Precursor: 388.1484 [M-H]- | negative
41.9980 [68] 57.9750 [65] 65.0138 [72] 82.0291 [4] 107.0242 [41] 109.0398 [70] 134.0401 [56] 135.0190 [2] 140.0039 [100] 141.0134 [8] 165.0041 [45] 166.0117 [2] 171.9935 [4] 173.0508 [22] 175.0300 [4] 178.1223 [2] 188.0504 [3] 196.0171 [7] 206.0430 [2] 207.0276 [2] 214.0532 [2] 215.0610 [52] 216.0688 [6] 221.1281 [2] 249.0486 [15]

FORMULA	C20H24FN3O2S
FRAGMENTS	140.0039 C5H4N2OS-; 109.0398 C5H5N2O-; 65.0138 C3HN2-
SMILES	O=C(Cc1cc(=O)nc(SCc2ccc(F)cc2)[nH]1)NCC1CCCCC1
INSTRUMENT	Orbitrap ID-X
COLLISION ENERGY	60% (normalized)
